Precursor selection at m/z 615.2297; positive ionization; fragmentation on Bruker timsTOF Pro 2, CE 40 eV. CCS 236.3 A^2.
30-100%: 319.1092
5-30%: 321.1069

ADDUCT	[2M+Na]+
FORMULA	C14H20N2O3S
